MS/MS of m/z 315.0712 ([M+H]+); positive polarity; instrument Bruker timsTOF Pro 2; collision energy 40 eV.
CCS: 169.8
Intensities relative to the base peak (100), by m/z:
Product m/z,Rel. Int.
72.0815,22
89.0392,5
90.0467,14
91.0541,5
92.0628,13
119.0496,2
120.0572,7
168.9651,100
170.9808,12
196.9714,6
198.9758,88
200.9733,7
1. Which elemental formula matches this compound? C13H19BrN2O2
2. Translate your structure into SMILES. O=C(NCc1cc(Br)ccc1OC)C(N)C(C)C
